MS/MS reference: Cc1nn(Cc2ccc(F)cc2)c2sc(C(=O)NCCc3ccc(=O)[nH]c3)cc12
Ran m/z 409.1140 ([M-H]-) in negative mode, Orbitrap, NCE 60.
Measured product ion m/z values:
|m/z|Int.|label|
|-----|-----|-----|
|245.0546|5|C13H10FN2S-|
|136.0095|100|C6H4N2S-|
|135.0017|5|C6H3N2S-|
|94.9829|4||
|41.9981|47|CNO-|
